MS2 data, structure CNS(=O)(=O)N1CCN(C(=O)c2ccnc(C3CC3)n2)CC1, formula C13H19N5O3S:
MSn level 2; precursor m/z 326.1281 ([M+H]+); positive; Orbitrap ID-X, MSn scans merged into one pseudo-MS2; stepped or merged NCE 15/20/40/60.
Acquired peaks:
#Peak m/z	Rel. Int.
45.033	9
68.049	5
70.065	6
92.049	15
95.049	5
119.060	70
146.071	17
190.097	72
215.129	10
229.097	7
233.140	100
326.128	5
